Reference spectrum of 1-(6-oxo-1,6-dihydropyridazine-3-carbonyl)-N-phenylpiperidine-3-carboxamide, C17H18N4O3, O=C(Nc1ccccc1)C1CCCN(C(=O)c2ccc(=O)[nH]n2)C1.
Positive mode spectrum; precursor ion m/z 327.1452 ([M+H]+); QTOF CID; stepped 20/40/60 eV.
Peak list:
67.029   0.044 (C3H3N2+); 69.070   0.022 (C5H9+); 84.081   0.120 (C5H10N+); 94.065   0.039 (C6H8N+); 95.024   0.218 (C4H3N2O+)
112.076   0.709 (C6H10NO+); 123.019   0.539 (C5H3N2O2+); 187.123   0.063 (C12H15N2+); 190.097   0.024 (C10H12N3O+); 198.068   0.025
206.093   0.068 (C10H12N3O2+); 234.088   1.000 (C11H12N3O3+); 309.135   0.024 (C17H17N4O2+); 327.145   0.189 (C17H19N4O3+)
